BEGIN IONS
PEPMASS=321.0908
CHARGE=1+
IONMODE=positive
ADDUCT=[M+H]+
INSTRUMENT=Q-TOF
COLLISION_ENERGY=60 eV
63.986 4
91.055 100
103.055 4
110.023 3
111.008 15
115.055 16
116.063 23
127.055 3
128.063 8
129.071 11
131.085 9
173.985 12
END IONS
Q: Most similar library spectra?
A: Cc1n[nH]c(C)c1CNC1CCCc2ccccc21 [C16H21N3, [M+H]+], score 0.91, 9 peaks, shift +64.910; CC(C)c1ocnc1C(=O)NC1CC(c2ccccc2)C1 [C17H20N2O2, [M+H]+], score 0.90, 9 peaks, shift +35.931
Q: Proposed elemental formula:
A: C15H16N2O4S
Q: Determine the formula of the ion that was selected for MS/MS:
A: C15H17N2O4S+
Q: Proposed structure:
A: NS(=O)(=O)c1ccc(C(=O)N2CCCC2c2ccccc2)o1
